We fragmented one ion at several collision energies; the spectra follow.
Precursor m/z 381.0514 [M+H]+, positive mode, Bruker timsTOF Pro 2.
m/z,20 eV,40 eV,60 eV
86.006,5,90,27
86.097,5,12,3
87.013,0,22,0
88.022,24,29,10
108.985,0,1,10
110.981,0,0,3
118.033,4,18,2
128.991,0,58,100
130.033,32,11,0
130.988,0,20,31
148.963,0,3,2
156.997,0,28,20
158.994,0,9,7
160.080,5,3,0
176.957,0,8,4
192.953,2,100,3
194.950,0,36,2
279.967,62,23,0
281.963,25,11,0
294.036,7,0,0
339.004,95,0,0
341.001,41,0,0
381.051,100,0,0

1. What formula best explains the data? C14H18ClFN2O3S2
2. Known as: 3-(2-chloro-5-fluorobenzenesulfonyl)-N-methyl-N-(propan-2-yl)-1,3-thiazolidine-4-carboxamide
3. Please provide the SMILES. CC(C)N(C)C(=O)C1CSCN1S(=O)(=O)c1cc(F)ccc1Cl
